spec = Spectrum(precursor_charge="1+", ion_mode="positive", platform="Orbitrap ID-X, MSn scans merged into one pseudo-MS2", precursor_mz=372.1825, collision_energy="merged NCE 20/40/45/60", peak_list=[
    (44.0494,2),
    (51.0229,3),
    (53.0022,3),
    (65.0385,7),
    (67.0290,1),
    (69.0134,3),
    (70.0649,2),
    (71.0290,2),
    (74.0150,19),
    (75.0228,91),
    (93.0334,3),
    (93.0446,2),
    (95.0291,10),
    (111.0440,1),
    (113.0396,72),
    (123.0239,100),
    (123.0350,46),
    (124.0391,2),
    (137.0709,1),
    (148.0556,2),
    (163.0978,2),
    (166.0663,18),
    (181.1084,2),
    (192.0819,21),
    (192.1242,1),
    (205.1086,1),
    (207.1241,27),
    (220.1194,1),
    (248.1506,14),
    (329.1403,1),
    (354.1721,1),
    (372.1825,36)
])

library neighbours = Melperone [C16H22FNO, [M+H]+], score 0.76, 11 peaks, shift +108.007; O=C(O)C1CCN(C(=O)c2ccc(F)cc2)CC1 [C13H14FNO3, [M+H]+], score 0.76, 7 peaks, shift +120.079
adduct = [M+H]+
formula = C19H22FN5O2
precursor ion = C19H23FN5O2+
smiles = O=C(c1cccc(F)c1)N1CCN(c2cc(N3CCOCC3)ncn2)CC1
